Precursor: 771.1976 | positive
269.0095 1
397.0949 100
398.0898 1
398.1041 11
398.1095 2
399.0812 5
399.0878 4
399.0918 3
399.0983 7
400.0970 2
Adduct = [2M+Na]+
Neutral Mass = 374.1049
Formula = C17H18N4O4S
Instrument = Bruker timsTOF Pro 2
Collision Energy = 40 eV
Ccs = 264.0
